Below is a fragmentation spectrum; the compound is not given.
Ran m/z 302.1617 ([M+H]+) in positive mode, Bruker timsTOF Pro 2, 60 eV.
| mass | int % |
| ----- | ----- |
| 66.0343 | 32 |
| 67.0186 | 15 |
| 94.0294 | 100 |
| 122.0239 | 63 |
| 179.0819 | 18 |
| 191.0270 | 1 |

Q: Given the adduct [M+H]+, what is the neutral mass? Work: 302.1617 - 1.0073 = 301.1544 Da.
How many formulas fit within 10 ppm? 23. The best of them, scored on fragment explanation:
C15H19N5O2 +1.8 ppm, 99%
C12H20FN5O3 -2.0 ppm, 99%
C13H24N3O3P -3.7 ppm, 99%
C10H20ClN9 +4.7 ppm, 93%
C12H23N5O2S -9.4 ppm, 99%
Coverage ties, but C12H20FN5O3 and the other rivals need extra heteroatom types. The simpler C15H19N5O2 is right (+1.8 ppm; RDBE 9).
Taking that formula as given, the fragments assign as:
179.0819 C9H11N2O2+, loss of C6H9N3
122.0239 C6H4NO2+, loss of C9H16N4
94.0294 C5H4NO+, loss of C10H16N4O
67.0186 C4H3O+, loss of C11H17N5O
66.0343 C4H4N+, loss of C11H16N4O2
Structural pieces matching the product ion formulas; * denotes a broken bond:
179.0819 *CCN(C)C(=O)c1ccnc(O*)c1
122.0239 *Oc1cc(C(*)=O)ccn1
94.0294 *Oc1cc(*)ccn1
Note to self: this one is CN(CCn1cnnc1)C(=O)c1ccnc(OC2CCC2)c1, C15H19N5O2.
Caveat: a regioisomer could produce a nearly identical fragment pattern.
